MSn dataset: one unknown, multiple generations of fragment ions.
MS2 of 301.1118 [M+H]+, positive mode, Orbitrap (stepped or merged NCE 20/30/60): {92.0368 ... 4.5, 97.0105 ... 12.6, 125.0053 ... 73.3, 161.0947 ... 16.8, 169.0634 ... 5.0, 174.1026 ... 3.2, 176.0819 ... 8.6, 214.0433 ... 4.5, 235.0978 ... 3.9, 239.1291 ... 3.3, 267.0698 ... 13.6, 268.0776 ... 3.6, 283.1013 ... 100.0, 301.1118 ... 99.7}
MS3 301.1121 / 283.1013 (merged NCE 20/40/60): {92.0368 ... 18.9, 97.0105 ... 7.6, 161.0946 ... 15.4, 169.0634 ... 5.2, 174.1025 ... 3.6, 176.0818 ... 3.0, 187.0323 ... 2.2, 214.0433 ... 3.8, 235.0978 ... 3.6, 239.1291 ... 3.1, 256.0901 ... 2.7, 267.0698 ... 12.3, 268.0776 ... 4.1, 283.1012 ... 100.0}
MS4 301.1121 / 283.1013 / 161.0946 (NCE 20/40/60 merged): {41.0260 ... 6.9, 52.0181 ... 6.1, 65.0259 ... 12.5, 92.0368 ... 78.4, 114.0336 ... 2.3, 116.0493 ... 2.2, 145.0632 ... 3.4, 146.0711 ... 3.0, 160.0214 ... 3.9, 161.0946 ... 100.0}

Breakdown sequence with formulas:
C15H17N4OS+, minus H2O gives C15H15N4S+, minus C6H4NS gives C9H11N3+
{"formula": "C15H16N4OS", "smiles": "Cc1ccsc1C(=O)Nc1cccn2nc(C(C)C)nc12", "name": "3-METHYL-N-[2-(PROPAN-2-YL)-[1,2,4]TRIAZOLO[1,5-A]PYRIDIN-8-YL]THIOPHENE-2-CARBOXAMIDE"}
